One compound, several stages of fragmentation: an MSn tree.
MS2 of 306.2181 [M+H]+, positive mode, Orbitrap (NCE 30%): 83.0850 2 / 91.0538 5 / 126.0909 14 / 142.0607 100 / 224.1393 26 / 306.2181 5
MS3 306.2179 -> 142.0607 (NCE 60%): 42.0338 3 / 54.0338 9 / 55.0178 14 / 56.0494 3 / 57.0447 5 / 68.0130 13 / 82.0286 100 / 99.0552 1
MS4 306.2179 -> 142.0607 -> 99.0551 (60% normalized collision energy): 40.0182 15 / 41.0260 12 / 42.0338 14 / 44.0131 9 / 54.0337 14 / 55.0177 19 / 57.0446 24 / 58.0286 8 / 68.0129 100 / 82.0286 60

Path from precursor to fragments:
C17H28N3O2+ -(C12H20)-> C5H8N3O2+ -(CHNO)-> C4H7N2O+
- Top-ranked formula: C17H27N3O2
- Write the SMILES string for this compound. CNc1cc(=O)n(C2CCCCC2)c(=O)n1C1CCCCC1
- What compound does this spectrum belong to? 1,3-dicyclohexyl-6-(methylamino)-2,4(1H,3H)-pyrimidinedione
